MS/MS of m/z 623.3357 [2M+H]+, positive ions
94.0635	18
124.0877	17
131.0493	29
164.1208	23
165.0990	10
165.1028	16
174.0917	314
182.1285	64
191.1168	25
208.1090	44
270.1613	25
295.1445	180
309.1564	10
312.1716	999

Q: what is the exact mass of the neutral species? 311.1634
Which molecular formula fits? C18H21N3O2
For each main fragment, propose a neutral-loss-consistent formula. 312.1716 C18H22N3O2+, 295.1445 C18H19N2O2+, 174.0917 C11H12NO+
What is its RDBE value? 10
What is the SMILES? Cn1ccc(CN2CCNC(=O)CC2c2ccccc2)cc1=O
Annotated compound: 1-[(1-methyl-2-oxo-1,2-dihydropyridin-4-yl)methyl]-7-phenyl-1,4-diazepan-5-one
Which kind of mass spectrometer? Bruker timsTOF Pro 2
Energy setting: 40 eV
Collision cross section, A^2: 240.2
